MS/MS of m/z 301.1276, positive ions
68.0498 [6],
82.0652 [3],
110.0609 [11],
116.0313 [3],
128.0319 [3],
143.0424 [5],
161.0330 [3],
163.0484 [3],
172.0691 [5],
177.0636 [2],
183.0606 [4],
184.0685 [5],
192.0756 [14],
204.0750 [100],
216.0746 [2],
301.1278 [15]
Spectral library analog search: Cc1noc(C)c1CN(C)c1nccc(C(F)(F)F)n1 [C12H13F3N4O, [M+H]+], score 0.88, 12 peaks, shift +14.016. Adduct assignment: [M+H]+. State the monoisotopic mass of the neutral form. 300.1198. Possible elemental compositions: C13H15F3N4O (+1.8 ppm), C13H18F2N4S (-5.7 ppm), C10H16N6O5 (+7.0 ppm), C9H22Cl2N6O (-9.6 ppm); 37 CHNOPSFCl formulas within 10 ppm. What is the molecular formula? C13H15F3N4O. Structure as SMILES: Cc1cc(C(F)(F)F)nc(N(C)Cc2c(C)noc2C)n1. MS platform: Bruker timsTOF Pro 2. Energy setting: stepped 20/40/60 eV. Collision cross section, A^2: 160.9.
